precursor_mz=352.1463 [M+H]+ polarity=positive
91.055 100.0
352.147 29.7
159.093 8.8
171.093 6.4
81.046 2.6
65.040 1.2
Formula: C20H18FN3O2
Smiles: O=C(NCc1cnn(Cc2ccccc2)c1)C1Cc2cc(F)ccc2O1
Instrument: Bruker timsTOF Pro 2
Collision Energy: 20/40/60 eV combined
Ccs: 184.0
